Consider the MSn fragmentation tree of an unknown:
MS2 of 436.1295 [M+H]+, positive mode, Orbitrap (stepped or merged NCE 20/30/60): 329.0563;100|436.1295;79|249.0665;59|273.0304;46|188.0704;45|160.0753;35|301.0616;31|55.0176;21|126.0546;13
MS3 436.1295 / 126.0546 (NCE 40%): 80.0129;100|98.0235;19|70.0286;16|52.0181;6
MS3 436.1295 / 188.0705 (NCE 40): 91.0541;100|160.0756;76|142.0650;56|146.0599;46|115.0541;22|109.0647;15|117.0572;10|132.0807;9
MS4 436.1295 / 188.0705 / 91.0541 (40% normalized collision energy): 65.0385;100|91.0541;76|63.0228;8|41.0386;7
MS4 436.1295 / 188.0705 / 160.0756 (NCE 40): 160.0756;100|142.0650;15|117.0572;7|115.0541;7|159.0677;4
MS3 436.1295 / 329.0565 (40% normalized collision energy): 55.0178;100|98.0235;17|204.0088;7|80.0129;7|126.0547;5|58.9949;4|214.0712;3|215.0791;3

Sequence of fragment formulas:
C21H21F3N3O2S+, minus C15H13F3N2S gives C6H8NO2+
C21H21F3N3O2S+, minus C10H11F3N2S gives C11H10NO2+, minus C4H3NO2 gives C7H7+
C21H21F3N3O2S+, minus C10H11F3N2S gives C11H10NO2+, minus CO gives C10H10NO+
C21H21F3N3O2S+, minus C7H9N gives C14H12F3N2O2S+
Q: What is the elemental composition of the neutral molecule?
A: C21H20F3N3O2S
Q: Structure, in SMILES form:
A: CCN1C(=O)C(CC(=O)Nc2cccc(C)c2)SC1=Nc1cccc(C(F)(F)F)c1
